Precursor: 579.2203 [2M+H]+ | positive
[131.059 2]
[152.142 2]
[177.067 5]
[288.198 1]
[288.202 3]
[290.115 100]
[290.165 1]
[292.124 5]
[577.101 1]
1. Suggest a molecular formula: C14H15N3O4
2. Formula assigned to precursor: C28H31N6O8+
3. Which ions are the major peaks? 290.115 C14H16N3O4+
4. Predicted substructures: carboxylic acid, amide, pyridine, morpholine
5. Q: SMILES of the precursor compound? C1COCC(C(=O)O)N1C(=O)Cc1c[nH]c2ncccc12
6. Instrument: Bruker timsTOF Pro 2
7. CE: 40 eV
8. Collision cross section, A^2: 227.2
